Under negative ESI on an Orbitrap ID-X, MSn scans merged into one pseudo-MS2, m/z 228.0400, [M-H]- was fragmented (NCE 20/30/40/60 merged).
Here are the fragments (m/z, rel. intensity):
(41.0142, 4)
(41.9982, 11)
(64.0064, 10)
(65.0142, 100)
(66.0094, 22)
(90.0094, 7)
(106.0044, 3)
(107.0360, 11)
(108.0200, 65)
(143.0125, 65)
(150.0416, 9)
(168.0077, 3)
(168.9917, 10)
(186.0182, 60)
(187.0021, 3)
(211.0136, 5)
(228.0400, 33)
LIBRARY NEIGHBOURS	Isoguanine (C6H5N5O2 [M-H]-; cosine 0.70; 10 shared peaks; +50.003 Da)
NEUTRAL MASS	229.0479
FORMULA	C6H8ClN7O
FRAGMENTS	211.0136 C6H4ClN6O-; 168.9917 C5H2ClN4O-; 143.0125 C4H4ClN4-; 107.0360 C4H3N4-; 90.0094 C4N3-; 66.0094 C2N3-; 41.9982 CNO-; 41.0142 CHN2-
CLASS	Pyrazines
GROUPS	guanidine, aryl chloride
NAME	Amiloride
SMILES	Clc1nc(C(=O)N=C(N)N)c(N)nc1N
